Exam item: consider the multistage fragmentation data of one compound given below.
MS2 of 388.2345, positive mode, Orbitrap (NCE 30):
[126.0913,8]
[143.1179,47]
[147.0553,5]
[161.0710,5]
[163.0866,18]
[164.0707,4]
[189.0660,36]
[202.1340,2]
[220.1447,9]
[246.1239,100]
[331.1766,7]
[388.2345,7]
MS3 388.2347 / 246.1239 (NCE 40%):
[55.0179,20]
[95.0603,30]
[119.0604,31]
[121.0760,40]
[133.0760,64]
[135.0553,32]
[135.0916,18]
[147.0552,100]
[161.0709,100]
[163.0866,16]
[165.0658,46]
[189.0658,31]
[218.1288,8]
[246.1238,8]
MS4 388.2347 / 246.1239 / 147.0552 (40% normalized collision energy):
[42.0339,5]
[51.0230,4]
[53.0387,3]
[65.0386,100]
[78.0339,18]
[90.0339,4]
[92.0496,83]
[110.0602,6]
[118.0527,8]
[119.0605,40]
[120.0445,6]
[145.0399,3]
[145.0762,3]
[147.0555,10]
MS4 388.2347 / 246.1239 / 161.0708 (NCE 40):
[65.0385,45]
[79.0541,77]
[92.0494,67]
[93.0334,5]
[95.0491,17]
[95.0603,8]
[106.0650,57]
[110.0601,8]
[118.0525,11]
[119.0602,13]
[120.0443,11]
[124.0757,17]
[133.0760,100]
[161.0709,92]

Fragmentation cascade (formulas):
C20H30N5O3+, minus C7H14N2O gives C13H16N3O2+, minus C5H9NO gives C8H7N2O+
C20H30N5O3+, minus C7H14N2O gives C13H16N3O2+, minus C4H7NO gives C9H9N2O+
Selected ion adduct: [M+H]+
Write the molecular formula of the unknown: C20H29N5O3
Which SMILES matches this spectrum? Cn1cncc1C1C(C(=O)N2CCCC(CC(N)=O)C2)CCC(=O)N1C1CC1
